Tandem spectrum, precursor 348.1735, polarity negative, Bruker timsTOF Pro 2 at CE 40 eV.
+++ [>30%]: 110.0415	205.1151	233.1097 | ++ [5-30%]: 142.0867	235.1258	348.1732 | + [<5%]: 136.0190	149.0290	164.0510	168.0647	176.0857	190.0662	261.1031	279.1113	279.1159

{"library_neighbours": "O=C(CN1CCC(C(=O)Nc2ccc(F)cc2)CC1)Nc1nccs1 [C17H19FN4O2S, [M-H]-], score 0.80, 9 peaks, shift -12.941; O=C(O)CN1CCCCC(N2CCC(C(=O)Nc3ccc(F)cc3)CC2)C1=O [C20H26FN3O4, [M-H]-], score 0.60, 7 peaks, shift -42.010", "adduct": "[M-H]-", "formula": "C18H24FN3O3", "rdbe": "8", "smiles": "O=C(Nc1ccc(F)cc1)C1CCN(CC(=O)N2CCOCC2)CC1", "name": "N-(4-fluorophenyl)-1-[2-(morpholin-4-yl)-2-oxoethyl]piperidine-4-carboxamide"}
